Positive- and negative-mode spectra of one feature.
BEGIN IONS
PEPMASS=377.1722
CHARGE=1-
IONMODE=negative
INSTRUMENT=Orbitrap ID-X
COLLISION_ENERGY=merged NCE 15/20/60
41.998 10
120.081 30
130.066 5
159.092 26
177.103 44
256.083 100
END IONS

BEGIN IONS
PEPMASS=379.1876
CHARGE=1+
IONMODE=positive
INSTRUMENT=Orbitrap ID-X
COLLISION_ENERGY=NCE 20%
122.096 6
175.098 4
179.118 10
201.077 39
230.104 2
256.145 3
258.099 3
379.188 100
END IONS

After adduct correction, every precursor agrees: 378.1795 from 377.1722 as [M-H]-, 378.1803 from 379.1876 as [M+H]+.
FORMULA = C20H22N6O2
FRAGMENTS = from the [M+H]+ precursor, 258.099 C12H12N5O2+, 201.077 C10H9N4O+, 179.118 C10H15N2O+, 175.098 C9H11N4+, 122.096 C8H12N+
SMILES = c1cc(CNC(=O)NCC(=O)Nc2c(C)cccc2C)cc(-n2ccnc2)n1
